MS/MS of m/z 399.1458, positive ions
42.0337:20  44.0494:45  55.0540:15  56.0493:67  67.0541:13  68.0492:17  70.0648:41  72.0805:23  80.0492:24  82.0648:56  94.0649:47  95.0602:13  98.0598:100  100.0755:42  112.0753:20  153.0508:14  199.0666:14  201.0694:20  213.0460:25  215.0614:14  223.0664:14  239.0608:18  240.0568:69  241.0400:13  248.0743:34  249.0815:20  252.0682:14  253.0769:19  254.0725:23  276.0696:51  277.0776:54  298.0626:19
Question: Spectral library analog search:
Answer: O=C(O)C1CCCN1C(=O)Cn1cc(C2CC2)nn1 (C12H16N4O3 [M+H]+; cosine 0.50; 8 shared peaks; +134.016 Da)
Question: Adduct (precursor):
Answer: [M+H]+
Question: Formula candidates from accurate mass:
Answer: C20H19FN4O4 (-1.3 ppm), C15H19F5N4O3 (+2.0 ppm), C14H24ClF5N2O3 (-2.6 ppm), C11H18F4N10S (+3.1 ppm), C13H24FN4O7P (+4.7 ppm); 76 CHNOPSFCl formulas within 5 ppm
Question: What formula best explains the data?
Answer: C20H19FN4O4
Question: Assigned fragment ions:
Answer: 277.0776 C17H10FN2O+, 276.0696 C17H9FN2O+, 240.0568 C13H7FN3O+, 98.0598 C5H8NO+, 94.0649 C6H8N+, 82.0648 C5H8N+, 56.0493 C3H6N+, 44.0494 C2H6N+
Question: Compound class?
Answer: Quinolines and derivatives / Quinoline carboxylic acids
Question: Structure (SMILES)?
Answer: N#Cc1c(N2CC3NCCOC3C2)c(F)cc2c(=O)c(C(=O)O)cn(C3CC3)c12
Question: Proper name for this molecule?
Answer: Finafloxacin
Question: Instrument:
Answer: Orbitrap ID-X
Question: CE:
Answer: NCE 60
